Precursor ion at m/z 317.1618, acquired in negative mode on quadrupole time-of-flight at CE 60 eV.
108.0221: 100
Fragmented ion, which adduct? [M-H]-. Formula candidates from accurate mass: C14H24F2N4S (+0.3 ppm), C16H22N4O3 (-0.4 ppm), C11H23ClN8O (+2.3 ppm), C15H27ClN2O3 (-6.1 ppm); 24 CHNOPSFCl formulas within 10 ppm. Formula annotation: C16H22N4O3. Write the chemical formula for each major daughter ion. 108.0221 C4H2N3O-. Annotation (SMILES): COc1ccc(OCCN2CCCCC2c2nc(=O)[nH][nH]2)cc1.
